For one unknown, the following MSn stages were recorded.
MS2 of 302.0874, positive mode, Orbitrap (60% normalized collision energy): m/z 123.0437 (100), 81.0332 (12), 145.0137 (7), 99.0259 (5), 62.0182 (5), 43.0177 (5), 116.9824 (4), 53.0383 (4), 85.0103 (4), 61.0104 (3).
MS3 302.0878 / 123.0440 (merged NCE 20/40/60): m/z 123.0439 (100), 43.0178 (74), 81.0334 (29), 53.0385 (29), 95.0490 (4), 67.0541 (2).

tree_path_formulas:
C13H20NO3S2+, minus C6H13NOS2 gives C7H7O2+
ADDUCT	[M+H]+
FORMULA	C13H19NO3S2
SMILES	C(=O)(NCC1(O)CSCCSC1)c1cc(C)oc1C
